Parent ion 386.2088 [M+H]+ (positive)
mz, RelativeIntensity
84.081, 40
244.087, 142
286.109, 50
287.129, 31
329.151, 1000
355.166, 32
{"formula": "C22H23N7", "rdbe": "15", "smiles": "c1cccc(Nc2nc(N3CCN(C)CC3)nc3c2cnn3-c2ccccc2)c1", "instrument": "Orbitrap ID-X", "collision_energy": "45% (normalized)"}
